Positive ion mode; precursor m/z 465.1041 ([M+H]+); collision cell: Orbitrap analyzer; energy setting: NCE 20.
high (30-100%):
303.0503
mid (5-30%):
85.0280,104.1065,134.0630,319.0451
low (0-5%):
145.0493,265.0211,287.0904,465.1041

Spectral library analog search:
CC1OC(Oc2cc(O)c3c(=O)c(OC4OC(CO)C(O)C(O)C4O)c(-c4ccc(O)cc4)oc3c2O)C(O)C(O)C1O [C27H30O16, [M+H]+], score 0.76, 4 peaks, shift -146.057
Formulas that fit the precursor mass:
C19H20ClF3N2O6 (+1.3 ppm), C15H13F5N8O4 (-2.5 ppm), C23H12N8O4 (-2.9 ppm), C21H20O12 (+2.9 ppm), C20H27ClFO5PS (-4.6 ppm); 202 CHNOPSFCl formulas within 5 ppm
Candidate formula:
C21H20O12
Give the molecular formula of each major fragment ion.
303.0503 C15H11O7+; 85.0280 C4H5O2+
From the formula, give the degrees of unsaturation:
12
Molecule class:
Phenylpropanoids and polyketides > Flavonoids > Flavonoid glycosides
Metabolite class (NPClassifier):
Shikimates and Phenylpropanoids > Flavonoids
Enter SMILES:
O=c1c(O)c(-c2ccc(OC3OC(CO)C(O)C(O)C3O)c(O)c2)oc2cc(O)cc(O)c12
What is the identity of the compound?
Spiraeoside
What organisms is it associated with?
Allium cepa, Filipendula ulmaria, Pseudognaphalium affine, among others
